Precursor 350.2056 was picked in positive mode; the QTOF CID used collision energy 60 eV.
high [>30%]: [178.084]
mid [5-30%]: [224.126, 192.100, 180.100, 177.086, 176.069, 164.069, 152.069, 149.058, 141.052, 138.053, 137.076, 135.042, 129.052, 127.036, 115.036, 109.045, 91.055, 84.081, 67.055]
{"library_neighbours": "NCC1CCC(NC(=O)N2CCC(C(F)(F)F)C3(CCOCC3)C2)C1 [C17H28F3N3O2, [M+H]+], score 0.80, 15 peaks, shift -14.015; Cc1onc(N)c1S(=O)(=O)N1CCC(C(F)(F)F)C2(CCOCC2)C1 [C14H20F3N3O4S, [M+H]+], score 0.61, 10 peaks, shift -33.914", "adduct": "[M+H]+", "formula": "C16H26F3N3O2", "precursor_ion": "C16H27F3N3O2+", "fragments": "224.126 C10H17F3NO+, 178.084 C8H11F3N+, 164.069 C7H9F3N+", "smiles": "N(C(=O)N1CCC(C(F)(F)F)C2(CCOCC2)C1)C(CN)C1CC1", "name": "N-(2-amino-1-cyclopropylethyl)-5-(trifluoromethyl)-9-oxa-2-azaspiro[5.5]undecane-2-carboxamide"}
